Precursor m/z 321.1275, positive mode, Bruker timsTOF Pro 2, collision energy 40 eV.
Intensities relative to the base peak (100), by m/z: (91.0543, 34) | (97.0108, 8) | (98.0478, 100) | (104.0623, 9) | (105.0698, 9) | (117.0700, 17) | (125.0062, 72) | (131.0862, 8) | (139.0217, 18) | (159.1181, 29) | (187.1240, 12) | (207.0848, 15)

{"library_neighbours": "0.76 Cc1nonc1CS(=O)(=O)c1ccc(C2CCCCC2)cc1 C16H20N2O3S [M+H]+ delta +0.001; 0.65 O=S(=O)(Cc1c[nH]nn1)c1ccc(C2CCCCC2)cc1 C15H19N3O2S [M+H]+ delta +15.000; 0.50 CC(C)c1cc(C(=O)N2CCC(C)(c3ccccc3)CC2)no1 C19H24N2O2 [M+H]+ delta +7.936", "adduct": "[M+H]+", "candidate_formulas": "C12H23ClF2O5 (0.0 ppm), C24H16O (+0.3 ppm), C16H17F5O (+0.8 ppm), C16H20N2O3S (+2.4 ppm), C17H21O4P (+7.7 ppm); 56 CHNOPSFCl formulas within 10 ppm", "formula": "C16H20N2O3S", "fragments": "207.0848 C12H15OS+, 159.1181 C12H15+, 139.0217 C7H7OS+, 125.0062 C6H5OS+, 117.0700 C9H9+, 105.0698 C8H9+, 98.0478 C4H6N2O+, 91.0543 C7H7+", "smiles": "Cc1noc(CS(=O)(=O)c2ccc(C3CCCCC3)cc2)n1"}
